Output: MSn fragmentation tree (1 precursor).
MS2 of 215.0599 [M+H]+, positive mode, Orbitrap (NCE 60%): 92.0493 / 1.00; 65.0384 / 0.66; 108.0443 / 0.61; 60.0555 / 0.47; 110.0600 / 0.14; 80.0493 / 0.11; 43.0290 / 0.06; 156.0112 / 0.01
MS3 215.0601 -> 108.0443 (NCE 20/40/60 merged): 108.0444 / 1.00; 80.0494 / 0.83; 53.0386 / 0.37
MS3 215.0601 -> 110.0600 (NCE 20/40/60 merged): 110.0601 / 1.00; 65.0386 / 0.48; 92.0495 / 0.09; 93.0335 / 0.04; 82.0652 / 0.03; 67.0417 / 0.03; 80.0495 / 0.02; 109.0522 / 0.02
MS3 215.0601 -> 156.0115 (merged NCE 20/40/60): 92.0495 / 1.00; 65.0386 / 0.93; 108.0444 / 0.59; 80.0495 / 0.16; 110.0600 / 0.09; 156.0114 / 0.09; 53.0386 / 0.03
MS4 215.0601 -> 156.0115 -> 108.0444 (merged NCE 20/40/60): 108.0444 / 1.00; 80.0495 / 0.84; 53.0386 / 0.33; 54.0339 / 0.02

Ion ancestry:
C7H11N4O2S+ -(CH5N3)-> C6H6NO2S+ -(OS)-> C6H6NO+
Q: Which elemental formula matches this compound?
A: C7H10N4O2S
Q: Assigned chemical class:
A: Benzene and substituted derivatives / Benzenesulfonamides
Q: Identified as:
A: sulfaguanidine
Q: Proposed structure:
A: NC(N)=NS(=O)(=O)c1ccc(N)cc1
